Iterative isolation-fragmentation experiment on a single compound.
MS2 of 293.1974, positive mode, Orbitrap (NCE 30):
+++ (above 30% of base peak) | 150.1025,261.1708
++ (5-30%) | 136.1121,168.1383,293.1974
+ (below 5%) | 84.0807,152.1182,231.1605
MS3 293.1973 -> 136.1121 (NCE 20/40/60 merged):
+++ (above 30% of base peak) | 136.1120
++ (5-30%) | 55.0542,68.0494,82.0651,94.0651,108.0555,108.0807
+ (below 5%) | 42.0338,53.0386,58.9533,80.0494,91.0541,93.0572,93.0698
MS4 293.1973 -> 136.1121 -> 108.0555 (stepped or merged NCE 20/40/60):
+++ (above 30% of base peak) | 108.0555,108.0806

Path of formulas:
C15H25N4O2+ -(C6H11N3O2)-> C9H14N+
{"adduct": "[M+H]+", "formula": "C15H24N4O2", "smiles": "COC1CCCN(C2CCCN(c3cnn(C)c3)C2=O)C1"}
